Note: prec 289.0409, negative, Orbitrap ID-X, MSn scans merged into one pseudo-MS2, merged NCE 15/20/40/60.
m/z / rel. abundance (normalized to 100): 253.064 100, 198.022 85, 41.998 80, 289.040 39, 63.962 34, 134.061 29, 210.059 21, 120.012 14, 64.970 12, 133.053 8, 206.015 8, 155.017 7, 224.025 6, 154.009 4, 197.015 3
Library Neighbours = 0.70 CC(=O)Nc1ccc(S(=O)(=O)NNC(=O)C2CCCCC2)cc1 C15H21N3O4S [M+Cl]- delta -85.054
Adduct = [M+Cl]-
Neutral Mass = 254.0725
Candidate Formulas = C12H7FN6 (-0.5 ppm), C9H16F2N2S2 (-3.1 ppm), C11H14N2O3S (-4.0 ppm); 13 CHNOPSFCl formulas within 5 ppm
Formula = C11H14N2O3S
Neutral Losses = ClH (hydrogen chloride) to 253.064
Smiles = Cc1ccc(S(=O)(=O)NC2CC2)cc1C(N)=O
